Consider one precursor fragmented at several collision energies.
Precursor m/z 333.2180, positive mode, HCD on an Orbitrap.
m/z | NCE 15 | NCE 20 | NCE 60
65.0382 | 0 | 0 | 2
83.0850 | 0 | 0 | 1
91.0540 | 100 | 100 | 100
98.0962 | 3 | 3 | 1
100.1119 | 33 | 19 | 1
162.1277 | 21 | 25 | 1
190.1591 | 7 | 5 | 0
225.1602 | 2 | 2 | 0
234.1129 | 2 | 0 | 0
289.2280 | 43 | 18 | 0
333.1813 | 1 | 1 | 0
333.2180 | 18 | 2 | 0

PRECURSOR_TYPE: [M+H]+. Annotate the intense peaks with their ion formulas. 289.2280 C18H29N2O+; 162.1277 C11H16N+; 100.1119 C6H14N+; 91.0540 C7H7+. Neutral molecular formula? C19H28N2O3. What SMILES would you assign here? CC(C)C(NC(=O)OCc1ccccc1)C(=O)NC1CCCCC1. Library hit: benzyl 1-[(cyclohexylamino)carbonyl]-2-methylpropylcarbamate.
